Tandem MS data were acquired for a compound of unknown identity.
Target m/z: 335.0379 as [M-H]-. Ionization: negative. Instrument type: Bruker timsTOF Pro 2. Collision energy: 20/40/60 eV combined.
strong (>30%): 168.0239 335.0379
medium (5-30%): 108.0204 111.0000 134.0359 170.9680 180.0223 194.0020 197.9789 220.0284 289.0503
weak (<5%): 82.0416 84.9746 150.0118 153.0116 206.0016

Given [M-H]-, one obtains M = 335.0379 + 1.0073 = 336.0452 Da.
Got 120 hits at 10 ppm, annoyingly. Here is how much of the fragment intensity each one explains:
C9H10F2N6O4S -0.2 ppm, 100%
C14H13ClN4O2S +1.2 ppm, 100%
C10H14FN4O4PS -1.7 ppm, 100%
C13H13N4O3PS +1.7 ppm, 100%
C11H14ClFN4O3S -2.2 ppm, 100%
C14H13ClN4O2S and C9H10F2N6O4S explain the fragments about equally well. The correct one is C14H13ClN4O2S (+1.2 ppm, RDBE 10).
Here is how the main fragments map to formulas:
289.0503 C13H10ClN4O2-, loss of CH2S
197.9789 C8H5ClNOS-, loss of C6H7N3O
168.0239 C6H6N3OS-, loss of C8H6ClNO
134.0359 C6H4N3O-, loss of C8H8ClNOS
108.0204 C4H2N3O-, loss of C10H10ClNOS
Pretty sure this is O=C(Nc1cn[nH]c1)C1CSCN1C(=O)c1ccc(Cl)cc1 - formula checks out as C14H13ClN4O2S.
